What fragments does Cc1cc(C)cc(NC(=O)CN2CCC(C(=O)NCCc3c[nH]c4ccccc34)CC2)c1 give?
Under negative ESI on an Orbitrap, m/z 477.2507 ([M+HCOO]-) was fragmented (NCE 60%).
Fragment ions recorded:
41.9983 = 10 (CNO-)
44.9979 = 15
98.0613 = 4 (C5H8NO-)
116.0506 = 3 (C8H6N-)
120.0818 = 68 (C8H10N-)
121.0407 = 5
124.0769 = 5 (C7H10NO-)
130.0663 = 4 (C9H8N-)
139.0876 = 100 (C7H11N2O-)
142.0661 = 5 (C10H8N-)
149.0721 = 4 (C8H9N2O-)
159.0930 = 5 (C10H11N2-)
167.0826 = 28 (C8H11N2O2-)
177.1034 = 10 (C10H13N2O-)
189.1034 = 3 (C11H13N2O-)
270.1616 = 25 (C16H20N3O-)
282.1616 = 62 (C17H20N3O-)
288.1723 = 56 (C16H22N3O2-)
310.1574 = 3 (C18H20N3O2-)
431.2475 = 6 (C26H31N4O2-)
